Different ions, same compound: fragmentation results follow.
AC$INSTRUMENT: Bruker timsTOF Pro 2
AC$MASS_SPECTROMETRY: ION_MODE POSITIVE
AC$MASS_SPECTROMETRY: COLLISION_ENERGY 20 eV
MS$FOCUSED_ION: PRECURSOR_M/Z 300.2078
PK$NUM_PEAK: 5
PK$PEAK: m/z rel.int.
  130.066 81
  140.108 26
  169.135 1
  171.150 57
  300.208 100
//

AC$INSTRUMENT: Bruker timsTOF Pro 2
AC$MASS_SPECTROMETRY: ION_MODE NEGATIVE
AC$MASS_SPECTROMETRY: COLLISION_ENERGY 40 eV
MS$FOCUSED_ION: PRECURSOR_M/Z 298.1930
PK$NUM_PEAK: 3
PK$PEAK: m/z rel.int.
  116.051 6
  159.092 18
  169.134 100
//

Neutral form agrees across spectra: 299.2005 from 300.2078 as [M+H]+, 299.2003 from 298.1930 as [M-H]-.
{"formula": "C18H25N3O", "fragments": "from the [M-H]- precursor, 169.134 C9H17N2O-, 159.092 C10H11N2-, 116.051 C8H6N-", "smiles": "CC1CC(C(=O)N(C)Cc2cc3ccccc3[nH]2)CCN1C", "name": "rac-(2R,4R)-N-[(1H-indol-2-yl)methyl]-N,1,2-trimethylpiperidine-4-carboxamide"}
